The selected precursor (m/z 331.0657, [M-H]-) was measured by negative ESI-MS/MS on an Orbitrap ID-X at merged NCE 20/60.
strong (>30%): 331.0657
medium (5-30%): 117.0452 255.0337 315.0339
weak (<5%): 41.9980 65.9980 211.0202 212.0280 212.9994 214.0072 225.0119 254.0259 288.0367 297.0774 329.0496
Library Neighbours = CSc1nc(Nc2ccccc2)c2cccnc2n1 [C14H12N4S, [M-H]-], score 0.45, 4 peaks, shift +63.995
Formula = C18H12N4OS
Precursor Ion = C18H11N4OS-
Fragments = 315.0339 C17H7N4OS-; 255.0337 C12H7N4OS-; 41.9980 CNO-
Smiles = c1ccc(-c2c(C#N)c(=O)[nH]c3c2c(C)nn3-c2ccccc2)s1
Name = 3-methyl-6-oxo-1-phenyl-4-(2-thienyl)-6,7-dihydro-1H-pyrazolo[3,4-b]pyridine-5-carbonitrile
